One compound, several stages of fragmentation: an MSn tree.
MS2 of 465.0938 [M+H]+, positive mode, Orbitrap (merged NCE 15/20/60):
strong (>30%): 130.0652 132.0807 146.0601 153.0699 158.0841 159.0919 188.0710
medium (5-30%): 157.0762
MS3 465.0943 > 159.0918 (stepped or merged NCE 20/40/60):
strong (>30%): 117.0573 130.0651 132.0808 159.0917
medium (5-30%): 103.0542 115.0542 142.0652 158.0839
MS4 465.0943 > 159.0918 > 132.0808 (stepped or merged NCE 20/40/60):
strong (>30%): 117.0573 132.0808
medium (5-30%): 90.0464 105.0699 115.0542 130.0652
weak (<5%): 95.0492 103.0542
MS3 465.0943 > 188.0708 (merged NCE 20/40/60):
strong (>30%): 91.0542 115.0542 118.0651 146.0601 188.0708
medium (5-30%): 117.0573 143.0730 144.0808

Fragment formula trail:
C24H21N2O4S2+ -(C14H10O4S2)-> C10H11N2+ -(CHN)-> C9H10N+
C24H21N2O4S2+ -(C13H11NO2S2)-> C11H10NO2+
{"formula": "C24H20N2O4S2", "smiles": "Cc1ccc(C#Cc2ccc(S(=O)(=O)NC(Cc3c[nH]c4ccccc34)C(=O)O)s2)cc1"}
